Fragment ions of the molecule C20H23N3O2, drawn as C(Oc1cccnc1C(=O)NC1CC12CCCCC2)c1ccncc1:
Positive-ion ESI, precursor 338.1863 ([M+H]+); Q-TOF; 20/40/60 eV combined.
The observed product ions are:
MEDIUM, 5-30%: 185.072 124.112 242.093 | STRONG, >30%: 338.186 213.066 230.093 93.058 157.076
Collision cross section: 186.5
